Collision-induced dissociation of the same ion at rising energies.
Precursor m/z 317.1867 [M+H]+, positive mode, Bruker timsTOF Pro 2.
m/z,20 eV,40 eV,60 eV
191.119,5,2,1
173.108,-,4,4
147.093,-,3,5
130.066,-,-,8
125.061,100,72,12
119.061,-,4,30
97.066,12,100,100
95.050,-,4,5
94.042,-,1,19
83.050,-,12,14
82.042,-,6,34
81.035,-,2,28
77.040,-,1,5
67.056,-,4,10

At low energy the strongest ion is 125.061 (C7H9O2+), but at high energy 97.066 (C6H9O+) outgrows it.
fragments: 125.061 C7H9O2+; 119.061 C7H7N2+; 97.066 C6H9O+; 94.042 C6H6O+; 83.050 C5H7O+; 82.042 C5H6O+; 81.035 C5H5O+
formula: C18H24N2O3
smiles: COCc1ccc(CNc2ccccc2N2CCC(O)CC2)o1
